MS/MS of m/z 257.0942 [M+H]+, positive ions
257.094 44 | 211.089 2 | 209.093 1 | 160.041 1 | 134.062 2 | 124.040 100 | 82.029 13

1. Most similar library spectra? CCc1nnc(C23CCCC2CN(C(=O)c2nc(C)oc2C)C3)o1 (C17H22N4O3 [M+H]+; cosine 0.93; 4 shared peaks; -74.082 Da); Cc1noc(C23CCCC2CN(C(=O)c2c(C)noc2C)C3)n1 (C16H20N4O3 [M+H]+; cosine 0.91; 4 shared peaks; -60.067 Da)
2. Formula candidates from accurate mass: C6H17ClN6OS (-1.5 ppm), C9H18FO5P (-2.6 ppm), C11H13FN2O4 (+3.9 ppm), C14H12N2O3 (+8.3 ppm), C11H14ClFN4 (-8.5 ppm); 24 CHNOPSFCl formulas within 10 ppm
3. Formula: C11H13FN2O4
4. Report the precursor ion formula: C11H14FN2O4+
5. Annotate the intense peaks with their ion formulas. 82.029 C4H4NO+
6. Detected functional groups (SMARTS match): carboxylic acid, amide, pyrrolidine
7. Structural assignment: Cc1noc(C)c1C(=O)N1CCC(F)(C(=O)O)C1
8. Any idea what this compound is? 1-(3,5-dimethyl-1,2-oxazole-4-carbonyl)-3-fluoropyrrolidine-3-carboxylic acid
9. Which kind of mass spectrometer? Bruker timsTOF Pro 2
10. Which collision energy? 20 eV
